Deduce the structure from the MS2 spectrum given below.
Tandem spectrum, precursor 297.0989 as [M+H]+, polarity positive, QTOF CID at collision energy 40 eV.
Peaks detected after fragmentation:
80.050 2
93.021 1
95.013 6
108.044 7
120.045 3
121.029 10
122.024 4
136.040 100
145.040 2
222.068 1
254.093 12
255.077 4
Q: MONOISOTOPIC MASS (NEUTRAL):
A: 296.0909
Q: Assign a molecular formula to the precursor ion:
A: C15H13N4O3+
Q: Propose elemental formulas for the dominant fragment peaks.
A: 136.040 C7H6NO2+, 122.024 C6H4NO2+, 121.029 C7H5O2+, 108.044 C6H6NO+
Q: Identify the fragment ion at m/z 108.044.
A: C6H6NO+
Q: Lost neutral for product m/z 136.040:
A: C8H7N3O
Q: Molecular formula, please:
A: C15H12N4O3
Q: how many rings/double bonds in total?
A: 12
Q: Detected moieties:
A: amide; methoxy; benzene ring; pyridine
Q: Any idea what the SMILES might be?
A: COc1ccc(C(=O)Nc2ccc(-c3nnco3)cc2)cn1
